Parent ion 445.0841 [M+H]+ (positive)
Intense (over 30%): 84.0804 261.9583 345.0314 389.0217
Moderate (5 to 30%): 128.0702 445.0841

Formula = C15H21IN6O2
Precursor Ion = C15H22IN6O2+
Diagnostic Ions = 84.0804 = tetrahydropyridinium (piperidine type)
Groups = carbamate; piperidine; pyrazole; pyrimidine
Smiles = CC(C)(C)OC(=O)N1CCCC(n2nc(I)c3c(N)ncnc32)C1
Instrument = Orbitrap ID-X
Collision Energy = NCE 30
